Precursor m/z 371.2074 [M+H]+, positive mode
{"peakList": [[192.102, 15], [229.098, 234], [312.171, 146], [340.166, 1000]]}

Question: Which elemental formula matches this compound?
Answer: C20H26N4O3
Question: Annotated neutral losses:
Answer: CH5N (methylamine) to 340.166
Question: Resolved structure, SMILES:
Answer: CNC(=O)C1CCCCN1C(=O)c1ccc2c(c1)[nH]c(=O)n2C1CCCC1
Question: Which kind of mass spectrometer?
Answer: Orbitrap ID-X
Question: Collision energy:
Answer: 15% (normalized)
